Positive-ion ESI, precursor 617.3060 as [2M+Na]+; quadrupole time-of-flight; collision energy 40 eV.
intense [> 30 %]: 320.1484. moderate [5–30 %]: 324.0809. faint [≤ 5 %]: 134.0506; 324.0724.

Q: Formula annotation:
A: C16H19N5O
Q: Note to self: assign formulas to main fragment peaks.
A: 320.1484 C16H19N5NaO+
